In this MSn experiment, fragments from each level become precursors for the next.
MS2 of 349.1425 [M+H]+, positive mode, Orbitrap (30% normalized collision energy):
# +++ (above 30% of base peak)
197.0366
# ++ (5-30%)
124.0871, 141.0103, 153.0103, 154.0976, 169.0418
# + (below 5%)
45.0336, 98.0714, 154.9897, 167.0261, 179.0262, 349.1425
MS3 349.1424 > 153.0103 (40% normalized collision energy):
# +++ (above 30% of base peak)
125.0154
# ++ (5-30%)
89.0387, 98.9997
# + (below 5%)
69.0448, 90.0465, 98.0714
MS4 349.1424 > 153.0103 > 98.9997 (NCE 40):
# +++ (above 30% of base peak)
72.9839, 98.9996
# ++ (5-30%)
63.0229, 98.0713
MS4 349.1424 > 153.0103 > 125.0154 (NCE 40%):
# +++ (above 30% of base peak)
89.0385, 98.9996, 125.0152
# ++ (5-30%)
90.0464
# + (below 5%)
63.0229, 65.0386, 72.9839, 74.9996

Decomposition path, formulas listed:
C17H22ClN4O2+ -(C9H16N4O)-> C8H6ClO+ -(C3H2O)-> C5H4Cl+
C17H22ClN4O2+ -(C9H16N4O)-> C8H6ClO+ -(CO)-> C7H6Cl+
Assigned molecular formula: C17H21ClN4O2
What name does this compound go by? 1-[1-(5-chloro-2-propoxybenzoyl)azetidin-3-yl]-3,5-dimethyl-1H-1,2,4-triazole
Annotation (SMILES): CCCOc1ccc(Cl)cc1C(=O)N1CC(n2nc(C)nc2C)C1
